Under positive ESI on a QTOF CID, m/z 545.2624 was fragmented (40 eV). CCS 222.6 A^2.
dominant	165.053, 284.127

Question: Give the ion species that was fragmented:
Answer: [2M+Na]+
Question: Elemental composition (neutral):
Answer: C15H19NO3
Question: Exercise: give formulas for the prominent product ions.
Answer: 284.127 C15H19NNaO3+, 165.053 C7H10NaO3+
Question: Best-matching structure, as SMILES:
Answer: CC(C)(CC(=O)O)CC(=O)N1CCc2ccccc21
Question: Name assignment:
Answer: 5-(2,3-dihydro-1H-indol-1-yl)-3,3-dimethyl-5-oxopentanoic acid
